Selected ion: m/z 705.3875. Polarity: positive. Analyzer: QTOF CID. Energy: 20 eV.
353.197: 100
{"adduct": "[2M+H]+", "neutral_mass": "352.1899", "formula": "C20H24N4O2", "precursor_ion": "C40H49N8O4+"}
